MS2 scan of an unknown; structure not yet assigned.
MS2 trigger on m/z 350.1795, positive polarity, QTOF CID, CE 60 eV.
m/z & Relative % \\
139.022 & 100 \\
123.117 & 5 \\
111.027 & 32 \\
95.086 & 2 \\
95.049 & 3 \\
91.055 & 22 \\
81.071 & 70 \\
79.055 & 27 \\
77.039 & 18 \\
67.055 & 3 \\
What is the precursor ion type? [M+H]+
What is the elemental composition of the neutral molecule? C19H27NO3S
What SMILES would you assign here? Cc1ccc(S(=O)(=O)CCC(=O)NC(C)C2CC3CCC2C3)cc1
